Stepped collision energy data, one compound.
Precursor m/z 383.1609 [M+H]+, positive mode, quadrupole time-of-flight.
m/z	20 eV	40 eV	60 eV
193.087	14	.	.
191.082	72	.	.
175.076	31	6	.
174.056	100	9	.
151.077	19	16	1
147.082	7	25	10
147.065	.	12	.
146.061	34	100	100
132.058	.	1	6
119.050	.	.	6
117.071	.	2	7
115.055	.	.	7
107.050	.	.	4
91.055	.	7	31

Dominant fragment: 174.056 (C10H8NO2+) at low energy, 146.061 (C9H8NO+) at high energy.
Q: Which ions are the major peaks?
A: 193.087 C11H13O3+, 191.082 C10H11N2O2+, 175.076 C11H11O2+, 174.056 C10H8NO2+, 151.077 C9H11O2+, 147.082 C10H11O+, 146.061 C9H8NO+, 91.055 C7H7+
Q: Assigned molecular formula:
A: C21H22N2O5
Q: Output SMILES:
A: COc1cccc(C(C)(CC(=O)O)NC(=O)CN2Cc3ccccc3C2=O)c1
